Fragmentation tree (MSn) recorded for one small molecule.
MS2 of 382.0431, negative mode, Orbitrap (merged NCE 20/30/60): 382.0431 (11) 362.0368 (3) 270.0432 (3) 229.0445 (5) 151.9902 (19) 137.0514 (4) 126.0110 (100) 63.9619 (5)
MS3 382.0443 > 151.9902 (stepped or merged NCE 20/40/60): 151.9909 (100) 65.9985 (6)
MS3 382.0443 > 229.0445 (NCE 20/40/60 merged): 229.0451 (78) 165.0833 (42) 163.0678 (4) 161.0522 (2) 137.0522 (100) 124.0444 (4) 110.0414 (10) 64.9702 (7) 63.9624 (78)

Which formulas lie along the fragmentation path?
C16H14ClFN3O3S- -(C9H11FN2O2S)-> C7H3ClNO-
adduct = [M-H]-
formula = C16H15ClFN3O3S
smiles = O=C(Cc1ccc(Cl)cn1)Nc1cc(N2CCCS2(=O)=O)ccc1F
